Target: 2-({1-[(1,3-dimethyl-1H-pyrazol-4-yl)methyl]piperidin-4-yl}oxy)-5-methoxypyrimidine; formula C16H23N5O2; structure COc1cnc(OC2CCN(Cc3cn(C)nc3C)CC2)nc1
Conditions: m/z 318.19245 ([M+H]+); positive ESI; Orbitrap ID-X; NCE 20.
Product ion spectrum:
strong (>30%): 109.07584
medium (5-30%): 192.14944 235.11906
weak (<5%): 82.06494 318.19281
